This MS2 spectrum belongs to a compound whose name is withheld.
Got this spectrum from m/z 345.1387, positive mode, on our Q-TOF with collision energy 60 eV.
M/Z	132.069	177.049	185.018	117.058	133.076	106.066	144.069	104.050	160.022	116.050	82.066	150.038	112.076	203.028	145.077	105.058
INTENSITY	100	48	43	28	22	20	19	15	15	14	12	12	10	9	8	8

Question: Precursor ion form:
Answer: [M+H]+
Question: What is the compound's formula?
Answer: C17H20N4O2S
Question: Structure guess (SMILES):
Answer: C1C(=O)N(C)CC1CCNC(=O)Nc1csnc1-c1ccccc1
